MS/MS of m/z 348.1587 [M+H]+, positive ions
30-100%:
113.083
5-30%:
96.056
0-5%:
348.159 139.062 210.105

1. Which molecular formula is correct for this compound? C17H22ClN5O
2. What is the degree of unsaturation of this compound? 9
3. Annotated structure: N(CC1(c2cccc(Cl)c2)CCCC1)C(=O)NCc1ncn(C)n1
4. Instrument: Bruker timsTOF Pro 2
5. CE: 20 eV
6. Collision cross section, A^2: 175.1
